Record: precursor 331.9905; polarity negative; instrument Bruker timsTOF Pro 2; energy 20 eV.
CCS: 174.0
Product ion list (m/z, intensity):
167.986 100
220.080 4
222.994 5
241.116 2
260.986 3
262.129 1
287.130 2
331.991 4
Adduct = [M-H]-
Formula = C14H8ClN3O3S
Precursor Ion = C14H7ClN3O3S-
Fragments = 167.986 C7H3ClNO2-
Smiles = c1cc(Cl)cc2oc(=O)n(Cc3nc(-c4cccs4)no3)c12
